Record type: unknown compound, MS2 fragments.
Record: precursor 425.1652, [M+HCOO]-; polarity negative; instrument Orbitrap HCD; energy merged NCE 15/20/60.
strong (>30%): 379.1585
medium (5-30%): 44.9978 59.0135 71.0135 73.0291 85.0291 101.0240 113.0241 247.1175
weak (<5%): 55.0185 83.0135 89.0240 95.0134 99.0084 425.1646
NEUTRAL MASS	380.1682
PRECURSOR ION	C17H29O12-
FRAGMENTS	379.1585 C16H27O10-, 247.1175 C11H19O6-, 113.0241 C5H5O3-, 101.0240 C4H5O3-, 85.0291 C4H5O2-, 73.0291 C3H5O2-, 71.0135 C3H3O2-, 59.0135 C2H3O2-
NEUTRAL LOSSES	CH2O2 (formic acid from the adduct) to 379.1585
DIAGNOSTIC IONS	113.0241 = hexuronic-acid or hexose ring fragment; 59.0135 = acetate or sugar cross-ring ion
FORMULA	C16H28O10
RDBE	3
CLASS	Organooxygen compounds / Carbohydrates and carbohydrate conjugates
NP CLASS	Terpenoids; Monoterpenoids; Acyclic monoterpenoids
GROUPS	alcohol, glycoside
SMILES	C=CC(C)(C)OC1OC(COC2OCC(O)(CO)C2O)C(O)C(O)C1O
REPORTED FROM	Glehnia littoralis
